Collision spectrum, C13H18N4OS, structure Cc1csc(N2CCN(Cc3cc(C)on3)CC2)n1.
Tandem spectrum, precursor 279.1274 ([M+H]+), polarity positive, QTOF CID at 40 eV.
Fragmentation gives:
(80.049, 13)
(82.065, 37)
(114.038, 9)
(115.033, 35)
(127.033, 12)
(141.049, 100)
(167.064, 20)
(196.091, 11)
Collision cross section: 164.2
